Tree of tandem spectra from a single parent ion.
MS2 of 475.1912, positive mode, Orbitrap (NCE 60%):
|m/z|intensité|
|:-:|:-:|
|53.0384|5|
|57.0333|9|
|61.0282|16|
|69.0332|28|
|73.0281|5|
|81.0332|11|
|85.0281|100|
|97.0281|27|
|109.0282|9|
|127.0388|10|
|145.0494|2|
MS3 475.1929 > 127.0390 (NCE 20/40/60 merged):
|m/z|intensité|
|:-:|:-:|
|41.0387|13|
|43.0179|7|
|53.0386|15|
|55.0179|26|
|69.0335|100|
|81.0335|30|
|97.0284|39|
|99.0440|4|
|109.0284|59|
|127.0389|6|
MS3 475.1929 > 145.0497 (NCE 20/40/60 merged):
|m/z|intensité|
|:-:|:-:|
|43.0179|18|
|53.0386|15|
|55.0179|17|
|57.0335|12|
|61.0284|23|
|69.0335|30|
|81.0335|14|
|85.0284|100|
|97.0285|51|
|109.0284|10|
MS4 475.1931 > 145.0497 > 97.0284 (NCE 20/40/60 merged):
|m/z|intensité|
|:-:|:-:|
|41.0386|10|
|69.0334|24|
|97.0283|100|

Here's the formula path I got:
C20H31N2O11+ -(C14H24N2O8)-> C6H7O3+
C20H31N2O11+ -(C14H22N2O7)-> C6H9O4+ -(CH4O2)-> C5H5O2+
{"adduct": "[M+NH4]+", "formula": "C20H27NO11", "class": "Organic oxygen compounds > Organooxygen compounds > Carbohydrates and carbohydrate conjugates", "smiles": "N#CC(OC1OC(COC2OC(CO)C(O)C(O)C2O)C(O)C(O)C1O)c1ccccc1", "name": "amygdalin"}
